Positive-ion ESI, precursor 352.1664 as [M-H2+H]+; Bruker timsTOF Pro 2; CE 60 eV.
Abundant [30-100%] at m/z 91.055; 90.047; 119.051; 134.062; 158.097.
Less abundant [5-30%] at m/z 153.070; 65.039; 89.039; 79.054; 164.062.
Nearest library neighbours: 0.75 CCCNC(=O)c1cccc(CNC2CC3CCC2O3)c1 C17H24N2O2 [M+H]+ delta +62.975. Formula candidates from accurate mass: C20H23N3O3 (+2.4 ppm), C20H26ClF2N (+7.3 ppm), C10H24ClF4N7 (+8.5 ppm); 46 CHNOPSFCl formulas within 10 ppm. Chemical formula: C20H23N3O3. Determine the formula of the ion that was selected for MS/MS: C20H22N3O3+. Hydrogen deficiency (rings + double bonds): 11. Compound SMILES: c1ccc(C(N)=O)c(OCc2cccc(C(=O)N3CCCC3CN)c2)c1. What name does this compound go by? 2-({3-[2-(aminomethyl)pyrrolidine-1-carbonyl]phenyl}methoxy)benzamide.
